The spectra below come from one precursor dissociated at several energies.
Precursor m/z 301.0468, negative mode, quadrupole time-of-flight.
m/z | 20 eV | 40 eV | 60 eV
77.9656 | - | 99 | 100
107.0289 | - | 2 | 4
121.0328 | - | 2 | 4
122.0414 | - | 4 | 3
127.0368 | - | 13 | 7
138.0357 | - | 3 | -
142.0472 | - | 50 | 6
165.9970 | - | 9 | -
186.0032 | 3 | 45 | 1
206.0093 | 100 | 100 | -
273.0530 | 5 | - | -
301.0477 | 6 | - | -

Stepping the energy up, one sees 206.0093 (C7H6F2NO2S-) lose its lead to 77.9656 (NO2S-).
Precursor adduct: [M-H]-. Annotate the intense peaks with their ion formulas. 206.0093 C7H6F2NO2S-; 186.0032 C7H5FNO2S-; 127.0368 C7H5F2-; 77.9656 NO2S-. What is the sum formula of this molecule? C12H12F2N2O3S. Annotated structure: n1cc(CCNS(=O)(=O)c2ccc(C)c(F)c2F)co1.
